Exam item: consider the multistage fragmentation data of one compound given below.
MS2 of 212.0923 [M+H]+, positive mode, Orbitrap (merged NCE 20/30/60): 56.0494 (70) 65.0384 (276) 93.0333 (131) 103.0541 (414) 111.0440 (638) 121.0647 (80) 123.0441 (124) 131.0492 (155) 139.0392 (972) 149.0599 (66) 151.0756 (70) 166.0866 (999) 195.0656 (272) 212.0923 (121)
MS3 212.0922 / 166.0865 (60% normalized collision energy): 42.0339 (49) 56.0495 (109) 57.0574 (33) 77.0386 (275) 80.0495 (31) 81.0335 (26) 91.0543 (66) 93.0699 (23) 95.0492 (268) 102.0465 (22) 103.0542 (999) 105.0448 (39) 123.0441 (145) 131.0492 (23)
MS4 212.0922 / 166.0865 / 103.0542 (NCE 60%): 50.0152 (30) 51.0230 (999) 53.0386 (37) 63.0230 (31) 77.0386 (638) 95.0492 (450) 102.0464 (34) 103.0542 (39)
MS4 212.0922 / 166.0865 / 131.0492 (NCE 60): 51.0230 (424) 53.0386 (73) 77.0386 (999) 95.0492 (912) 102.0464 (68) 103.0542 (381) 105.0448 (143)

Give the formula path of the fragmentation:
C10H14NO4+, minus CH2O2 gives C9H12NO2+, minus CH5NO2 gives C8H7+
C10H14NO4+, minus CH2O2 gives C9H12NO2+, minus H5NO gives C9H7O+
formula: C10H13NO4
smiles: CC(N)(Cc1ccc(O)c(O)c1)C(=O)O
name: methyldopa
